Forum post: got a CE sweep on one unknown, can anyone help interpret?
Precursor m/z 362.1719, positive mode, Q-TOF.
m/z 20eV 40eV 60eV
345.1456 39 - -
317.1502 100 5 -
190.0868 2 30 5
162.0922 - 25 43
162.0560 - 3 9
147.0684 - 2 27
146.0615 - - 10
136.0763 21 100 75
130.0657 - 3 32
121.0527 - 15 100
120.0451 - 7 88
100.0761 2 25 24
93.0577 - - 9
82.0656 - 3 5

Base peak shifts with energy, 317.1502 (C17H21N2O4+) first, then 121.0527 (C7H7NO+) at the top of the ramp.
PRECURSOR_TYPE:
[M+H]+
Suggest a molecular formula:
C18H23N3O5
Compound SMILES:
COc1ccccc1N1CC(C(=O)NC2(C(N)=O)CCOCC2)CC1=O
Compound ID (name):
N-(4-carbamoyloxan-4-yl)-1-(2-methoxyphenyl)-5-oxopyrrolidine-3-carboxamide
